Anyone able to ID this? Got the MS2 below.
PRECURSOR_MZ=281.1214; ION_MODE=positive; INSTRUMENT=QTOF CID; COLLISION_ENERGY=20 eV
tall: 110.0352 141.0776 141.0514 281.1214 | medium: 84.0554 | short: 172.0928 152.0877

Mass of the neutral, [M+H]+ basis: 281.1214 - 1.0073 = 280.1141 Da
21 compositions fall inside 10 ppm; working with C13H14F2N4O (+2.0 ppm; RDBE 8).
Reading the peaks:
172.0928 C9H12F2N+, loss of C4H3N3O
141.0776 C5H9N4O+, loss of C8H6F2
141.0514 C8H7F2+, loss of C5H8N4O
110.0352 C4H4N3O+, loss of C9H11F2N
84.0554 C3H6N3+, loss of C10H9F2NO
ID: CC(c1ccc(F)c(F)c1)N(C)C(=O)Nc1cn[nH]c1  FORMULA: C13H14F2N4O
